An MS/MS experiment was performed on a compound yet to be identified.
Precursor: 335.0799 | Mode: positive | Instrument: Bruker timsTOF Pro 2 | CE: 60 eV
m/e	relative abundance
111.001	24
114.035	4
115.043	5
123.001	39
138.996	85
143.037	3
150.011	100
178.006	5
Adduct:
[M+H]+
What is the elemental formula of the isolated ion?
C16H16ClN2O4+
Q: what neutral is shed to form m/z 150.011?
C8H11NO4
Best-fit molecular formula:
C16H15ClN2O4
2D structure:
CC1(C(=O)O)CCN(C(=O)c2ncoc2-c2ccccc2Cl)C1
